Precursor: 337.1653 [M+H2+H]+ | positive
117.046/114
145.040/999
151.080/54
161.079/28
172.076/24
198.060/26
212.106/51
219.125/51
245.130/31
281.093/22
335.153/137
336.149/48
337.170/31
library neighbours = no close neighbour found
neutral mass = 334.1430
candidate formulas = C19H18N4O2 (-1.8 ppm), C13H23ClN4O4 (+4.8 ppm), C15H27Cl2F3 (-5.4 ppm), C14H24ClFN4S (+8.8 ppm); 54 CHNOPSFCl formulas within 10 ppm
formula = C19H18N4O2
precursor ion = C19H21N4O2+
fragments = 145.040 C8H5N2O+; 117.046 C7H5N2+
groups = amide, lactam, benzene ring, pyrazole
smiles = n1cc2c(C(=O)N(C)C3CCN(c4ccccc4)C3=O)cccc2[nH]1
instrument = Bruker timsTOF Pro 2
collision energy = 20 eV
ccs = 180.6
